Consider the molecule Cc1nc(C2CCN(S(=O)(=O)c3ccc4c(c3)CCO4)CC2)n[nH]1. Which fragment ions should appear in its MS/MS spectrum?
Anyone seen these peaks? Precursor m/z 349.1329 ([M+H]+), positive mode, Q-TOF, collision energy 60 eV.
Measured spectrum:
intense, >30%	91.055 [C7H7+] / 110.072 [C5H8N3+] / 119.050 [C8H7O+] / 135.045
moderate, 5-30%	65.039 [C5H5+] / 82.065 [C5H8N+] / 84.056 [C3H6N3+] / 107.049 [C7H7O+]
Collision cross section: 181.1
